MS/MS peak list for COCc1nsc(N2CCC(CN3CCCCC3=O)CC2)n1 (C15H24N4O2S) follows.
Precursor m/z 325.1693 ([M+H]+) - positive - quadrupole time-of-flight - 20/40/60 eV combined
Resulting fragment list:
> 30 % | 325.170 [C15H25N4O2S+], 95.074 [C6H9N+]
5–30 % | 293.144 [C14H21N4OS+], 265.149 [C13H21N4S+], 194.075 [C9H12N3S+], 154.056 [C7H10N2S+], 153.048 [C7H9N2S+], 94.066 [C6H8N+], 84.082 [C5H10N+], 80.050 [C5H6N+]
≤ 5 % | 275.133 [C14H19N4S+], 196.091 [C9H14N3S+], 195.150 [C11H19N2O+], 150.129 [C10H16N+], 121.077 [C7H9N2+], 112.076 [C6H10NO+], 100.077 [C5H10NO+], 82.066 [C5H8N+], 71.991
